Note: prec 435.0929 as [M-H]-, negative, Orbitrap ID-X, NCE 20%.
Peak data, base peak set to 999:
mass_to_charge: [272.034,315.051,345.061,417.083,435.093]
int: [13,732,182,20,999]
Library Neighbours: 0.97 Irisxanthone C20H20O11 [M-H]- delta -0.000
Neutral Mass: 436.1006
Formula: C20H20O11
Np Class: Shikimates and Phenylpropanoids; Xanthones
Smiles: COc1cc2c(=O)c3c(O)c(C4OC(CO)C(O)C(O)C4O)c(O)cc3oc2cc1O
Name: 7-O-Methylmangiferin
Reported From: Polygala sibirica, Polygala tenuifolia
